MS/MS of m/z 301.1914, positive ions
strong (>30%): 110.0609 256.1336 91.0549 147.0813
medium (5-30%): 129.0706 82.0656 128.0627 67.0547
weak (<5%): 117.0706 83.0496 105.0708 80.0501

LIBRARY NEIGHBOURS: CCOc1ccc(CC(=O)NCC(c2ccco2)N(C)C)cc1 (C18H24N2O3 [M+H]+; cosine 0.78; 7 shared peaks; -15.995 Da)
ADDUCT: [M+H]+
FORMULA: C18H24N2O2
FRAGMENTS: 256.1336 C16H18NO2+, 147.0813 C10H11O+, 129.0706 C10H9+, 110.0609 C6H8NO+, 91.0549 C7H7+
DIAGNOSTIC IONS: 91.0549 = benzyl/tropylium
SMILES: CN(C)C(CNC(=O)CCCc1ccccc1)c1ccco1
INSTRUMENT: Bruker timsTOF Pro 2
COLLISION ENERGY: 20/40/60 eV combined
CCS: 167.9
